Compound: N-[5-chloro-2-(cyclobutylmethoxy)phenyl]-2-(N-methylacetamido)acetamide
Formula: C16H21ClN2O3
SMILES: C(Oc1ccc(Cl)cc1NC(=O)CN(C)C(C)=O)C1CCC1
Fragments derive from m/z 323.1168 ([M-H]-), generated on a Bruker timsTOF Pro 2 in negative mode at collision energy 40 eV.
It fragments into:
m/z 132.009: 4 C7H2NO2-
m/z 140.998: 11
m/z 142.006: 10 C6H5ClNO-
m/z 167.986: 100 C7H3ClNO2-
m/z 195.033: 2 C9H8ClN2O-
m/z 213.044: 4 C9H10ClN2O2-
m/z 281.107: 6 C14H18ClN2O2-
CCS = 178.3
